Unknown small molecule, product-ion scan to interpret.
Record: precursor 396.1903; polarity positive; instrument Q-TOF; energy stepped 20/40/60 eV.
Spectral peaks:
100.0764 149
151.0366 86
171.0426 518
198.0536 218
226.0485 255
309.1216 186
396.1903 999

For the [M+H]+ case the neutral comes to 396.1903 - 1.0073 = 395.1830 Da.
Accurate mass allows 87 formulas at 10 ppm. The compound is C20H24F3N3O2 (+2.4 ppm, 9 rings plus double bonds).
Assigned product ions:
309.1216 C16H16F3N2O+, loss of morpholine (C4H9NO)
226.0485 C11H7F3NO+, loss of C9H18N2O
198.0536 C10H7F3N+, loss of C10H18N2O2
100.0764 C5H10NO+, loss of C15H15F3N2O; methylene-morpholinium
Final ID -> FC(F)(F)c1ccc(-c2nc(CN3CCC(CN4CCOCC4)C3)co2)cc1 | C20H24F3N3O2
